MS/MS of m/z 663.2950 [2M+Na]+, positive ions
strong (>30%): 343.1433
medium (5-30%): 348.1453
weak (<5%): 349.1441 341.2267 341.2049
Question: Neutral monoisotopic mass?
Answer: 320.1536
Question: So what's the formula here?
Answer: C17H21FN2O3
Question: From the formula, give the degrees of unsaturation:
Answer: 8
Question: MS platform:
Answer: Bruker timsTOF Pro 2
Question: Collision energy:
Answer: 20/40/60 eV combined
Question: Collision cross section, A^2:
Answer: 254.1
